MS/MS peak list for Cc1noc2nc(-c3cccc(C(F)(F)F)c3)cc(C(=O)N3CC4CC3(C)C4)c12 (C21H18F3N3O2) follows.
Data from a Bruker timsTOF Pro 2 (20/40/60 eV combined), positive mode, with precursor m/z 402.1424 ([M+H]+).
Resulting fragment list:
79.055[6]  81.071[12]  220.038[11]  277.060[10]  291.039[7]  305.056[14]  322.081[60]  334.082[6]  346.082[10]  359.100[5]  371.102[9]  402.143[100]
